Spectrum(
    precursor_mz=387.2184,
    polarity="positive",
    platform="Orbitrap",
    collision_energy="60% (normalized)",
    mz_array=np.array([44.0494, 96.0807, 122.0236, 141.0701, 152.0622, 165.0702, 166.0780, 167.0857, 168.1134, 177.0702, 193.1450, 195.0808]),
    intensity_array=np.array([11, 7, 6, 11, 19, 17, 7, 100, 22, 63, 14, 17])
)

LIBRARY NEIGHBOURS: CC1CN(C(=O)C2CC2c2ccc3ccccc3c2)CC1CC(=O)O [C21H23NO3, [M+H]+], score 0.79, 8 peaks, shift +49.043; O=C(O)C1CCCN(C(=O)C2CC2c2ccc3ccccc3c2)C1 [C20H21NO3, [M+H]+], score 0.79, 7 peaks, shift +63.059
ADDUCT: [M+H]+
FORMULA: C24H26N4O
FRAGMENTS: 177.0702 C14H9+, 167.0857 C13H11+, 152.0622 C12H8+
SMILES: O=C(C1CC1c1ccc2ccccc2c1)N1CCn2c(nnc2C2CCCC2)C1
NAME: 3-cyclopentyl-7-[2-(naphthalen-2-yl)cyclopropanecarbonyl]-5H,6H,7H,8H-[1,2,4]triazolo[4,3-a]pyrazine
